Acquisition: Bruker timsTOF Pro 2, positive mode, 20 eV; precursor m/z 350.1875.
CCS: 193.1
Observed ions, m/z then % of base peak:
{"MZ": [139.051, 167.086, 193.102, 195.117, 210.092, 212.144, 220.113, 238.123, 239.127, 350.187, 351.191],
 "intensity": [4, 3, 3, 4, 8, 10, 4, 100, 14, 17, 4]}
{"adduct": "[M+H]+", "formula": "C21H23N3O2", "fragments": "238.123 C16H16NO+, 212.144 C15H18N+, 210.092 C14H12NO+, 195.117 C15H15+, 139.051 C6H7N2O2+", "smiles": "N1(C(=O)NCc2cc(C)on2)CCC(c2cccc3ccccc23)CC1", "name": "N-[(5-methyl-1,2-oxazol-3-yl)methyl]-4-(naphthalen-1-yl)piperidine-1-carboxamide"}
